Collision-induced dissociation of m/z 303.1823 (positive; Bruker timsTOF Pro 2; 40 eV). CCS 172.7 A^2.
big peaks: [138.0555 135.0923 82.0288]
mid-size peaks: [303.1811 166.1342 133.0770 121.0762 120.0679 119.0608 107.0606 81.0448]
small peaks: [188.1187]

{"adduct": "[M+H]+", "formula": "C16H22N4O2", "groups": "amide; imidazole", "smiles": "CCc1onc(C)c1C(=O)N(C)CC1CCn2ccnc2C1"}
